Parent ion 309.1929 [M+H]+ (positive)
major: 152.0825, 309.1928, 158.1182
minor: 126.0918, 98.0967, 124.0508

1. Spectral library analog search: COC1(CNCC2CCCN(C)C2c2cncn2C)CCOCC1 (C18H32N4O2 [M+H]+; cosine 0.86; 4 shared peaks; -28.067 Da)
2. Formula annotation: C15H24N4O3
3. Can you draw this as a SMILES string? CCc1cc(NC(=O)N2CC(C)C(C)(C(=O)OC)C2)n(C)n1
4. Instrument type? Bruker timsTOF Pro 2
5. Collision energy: 20 eV
6. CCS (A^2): 178.0
